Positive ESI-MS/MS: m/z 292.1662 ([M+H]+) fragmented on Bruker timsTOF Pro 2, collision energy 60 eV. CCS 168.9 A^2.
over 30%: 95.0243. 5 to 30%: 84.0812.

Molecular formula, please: C15H21N3O3. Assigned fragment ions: 95.0243 C4H3N2O+, 84.0812 C5H10N+. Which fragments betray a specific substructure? 84.0812 = tetrahydropyridinium (piperidine type). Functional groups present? carboxylic acid; amide; piperidine; pyrazole. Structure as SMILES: O=C(O)C1CCCCN1C(=O)c1ccn(C2CCCC2)n1. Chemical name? 1-(1-cyclopentyl-1H-pyrazole-3-carbonyl)piperidine-2-carboxylic acid.
